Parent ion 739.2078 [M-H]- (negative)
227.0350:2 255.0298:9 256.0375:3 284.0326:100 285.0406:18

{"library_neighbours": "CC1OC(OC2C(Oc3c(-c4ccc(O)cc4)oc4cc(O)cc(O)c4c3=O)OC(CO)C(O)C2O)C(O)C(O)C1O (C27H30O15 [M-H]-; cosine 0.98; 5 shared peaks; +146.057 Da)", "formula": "C33H40O19", "fragments": "285.0406 C15H9O6-; 284.0326 C15H8O6-; 256.0375 C14H8O5-; 255.0298 C14H7O5-", "class": "Flavonoids / Flavonoid glycosides", "np_class": "Shikimates and Phenylpropanoids / Flavonoids / Flavonols", "smiles": "CC1OC(OCC2OC(Oc3c(-c4ccc(O)cc4)oc4cc(O)cc(O)c4c3=O)C(OC3OC(C)C(O)C(O)C3O)C(O)C2O)C(O)C(O)C1O", "name": "Clitorin", "reported_from": "Lysimachia nummularia, Lysimachia fortunei, Lysimachia christinae and others", "instrument": "Orbitrap ID-X", "collision_energy": "NCE 45"}
